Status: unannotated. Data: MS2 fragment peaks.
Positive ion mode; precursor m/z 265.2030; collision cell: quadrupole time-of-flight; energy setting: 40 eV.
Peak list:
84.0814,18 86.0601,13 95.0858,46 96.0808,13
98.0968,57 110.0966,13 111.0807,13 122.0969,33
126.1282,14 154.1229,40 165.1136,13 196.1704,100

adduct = [M+H]+
precursor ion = C14H25N4O+
formula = C14H24N4O
rdbe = 5
groups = tertiary amine, piperidine
smiles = CC1(C)CCC(CN2CCC(n3cncn3)CC2)O1
